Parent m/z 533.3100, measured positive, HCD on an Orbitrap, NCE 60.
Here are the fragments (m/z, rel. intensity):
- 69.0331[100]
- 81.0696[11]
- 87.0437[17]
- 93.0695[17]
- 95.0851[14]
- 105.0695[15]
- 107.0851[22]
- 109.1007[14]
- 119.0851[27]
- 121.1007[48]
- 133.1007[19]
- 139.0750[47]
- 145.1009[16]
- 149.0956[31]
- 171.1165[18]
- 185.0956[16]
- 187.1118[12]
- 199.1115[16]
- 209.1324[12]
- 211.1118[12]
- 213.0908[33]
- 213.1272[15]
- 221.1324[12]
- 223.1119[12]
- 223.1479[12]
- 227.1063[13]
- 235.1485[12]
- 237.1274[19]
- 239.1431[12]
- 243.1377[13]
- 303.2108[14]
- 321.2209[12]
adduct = [M+H]+
precursor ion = C30H45O8+
fragments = 237.1274 C17H17O+; 213.0908 C14H13O2+; 149.0956 C10H13O+; 139.0750 C8H11O2+; 121.1007 C9H13+; 119.0851 C9H11+; 107.0851 C8H11+; 69.0331 C4H5O+
formula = C30H44O8
class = Prenol lipids
np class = Terpenoids / Triterpenoids / Lanostane, Tirucallane and Euphane triterpenoids
smiles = CC(CC(=O)CC(C)C1CC(=O)C2(C)C3=C(C(=O)C(O)C12C)C1(C)CCC(O)C(C)(C)C1CC3O)C(=O)O
name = Ganoderic Acid G
main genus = Ganoderma
